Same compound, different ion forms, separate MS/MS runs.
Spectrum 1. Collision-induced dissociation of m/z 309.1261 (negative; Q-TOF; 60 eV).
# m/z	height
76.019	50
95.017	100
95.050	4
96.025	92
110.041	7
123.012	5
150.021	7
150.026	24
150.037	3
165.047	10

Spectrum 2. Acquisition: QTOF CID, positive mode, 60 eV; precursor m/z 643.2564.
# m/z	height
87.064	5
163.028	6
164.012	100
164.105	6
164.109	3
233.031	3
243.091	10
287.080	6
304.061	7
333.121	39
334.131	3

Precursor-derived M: 310.1334 from 309.1261 as [M-H]-; 310.1336 from 643.2564 as [2M+Na]+.
Molecular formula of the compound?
C15H19FN2O4
Major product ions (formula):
from the [M-H]- precursor, 165.047 C8H6FN2O-; 123.012 C6H2FNO-; 96.025 C5H3FN-; 95.050 C6H7O-; 76.019 C5H2N-
What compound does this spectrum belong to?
3-ethoxy-1-(5-fluoropyridine-2-amido)-2,2-dimethylcyclobutane-1-carboxylic acid
Tentative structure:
CCOC1CC(NC(=O)c2ccc(F)cn2)(C(=O)O)C1(C)C
